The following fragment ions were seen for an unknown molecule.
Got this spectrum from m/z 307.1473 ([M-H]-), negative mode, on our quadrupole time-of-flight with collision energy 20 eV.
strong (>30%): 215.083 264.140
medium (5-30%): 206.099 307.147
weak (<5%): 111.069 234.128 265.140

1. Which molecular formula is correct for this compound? C16H21FN2O3
2. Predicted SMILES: CCC1CC(C(=O)NC(C(N)=O)c2ccc(F)cc2)CCO1
